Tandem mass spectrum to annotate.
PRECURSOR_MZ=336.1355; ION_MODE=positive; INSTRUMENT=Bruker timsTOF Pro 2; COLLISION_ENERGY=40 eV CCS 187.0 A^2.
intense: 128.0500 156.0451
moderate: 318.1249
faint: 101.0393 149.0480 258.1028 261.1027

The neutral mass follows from [M+H]+ as 336.1355 - 1.0073 = 335.1282 Da.
58 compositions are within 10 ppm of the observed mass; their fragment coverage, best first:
C16H18FN3O4 +0.3 ppm, 100%
C17H22NO4P -1.3 ppm, 100%
C12H17N9OS +1.6 ppm, 100%
C19H17N3O3 +3.7 ppm, 100%
Tie-break: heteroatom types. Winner C19H17N3O3 (+3.7 ppm, RDBE 13); runner-up C16H18FN3O4 needs more element kinds.
The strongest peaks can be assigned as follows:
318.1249 C19H16N3O2+, loss of water (H2O)
156.0451 C10H6NO+, loss of C9H12N2O2
128.0500 C9H6N+, loss of C10H12N2O3
Fragment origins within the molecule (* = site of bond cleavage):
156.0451 *C(=O)c1cccc2cccnc12
128.0500 *c1cccc2cccnc12
Best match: COC(=O)N(C)c1ccc(NC(=O)c2cccc3cccnc23)cc1 [C19H17N3O3]
